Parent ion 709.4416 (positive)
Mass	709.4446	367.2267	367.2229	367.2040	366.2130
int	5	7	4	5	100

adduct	[2M+Na]+
neutral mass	343.2260
formula	C20H29N3O2
instrument	Bruker timsTOF Pro 2
collision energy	20 eV
ccs	278.4
